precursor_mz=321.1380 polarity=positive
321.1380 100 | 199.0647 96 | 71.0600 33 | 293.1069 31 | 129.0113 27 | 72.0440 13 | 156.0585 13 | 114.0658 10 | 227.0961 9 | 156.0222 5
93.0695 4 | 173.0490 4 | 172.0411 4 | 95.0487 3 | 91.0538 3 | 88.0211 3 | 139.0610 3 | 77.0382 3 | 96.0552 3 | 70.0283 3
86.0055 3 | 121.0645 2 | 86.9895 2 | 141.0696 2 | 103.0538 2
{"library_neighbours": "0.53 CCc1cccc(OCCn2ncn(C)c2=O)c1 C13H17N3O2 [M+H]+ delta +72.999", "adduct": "[M+H]+", "neutral_mass": "320.1307", "candidate_formulas": "C15H20N4O2S (+0.1 ppm), C11H23ClF2N2O4 (-2.2 ppm), C10H15F3N8O (-4.3 ppm); 23 CHNOPSFCl formulas within 5 ppm", "formula": "C15H20N4O2S", "smiles": "C(COc1ccccc1)Sc1nc(OCC)nc(N(C)C)n1", "instrument": "Orbitrap ID-X", "collision_energy": "stepped or merged NCE 20/30/60"}
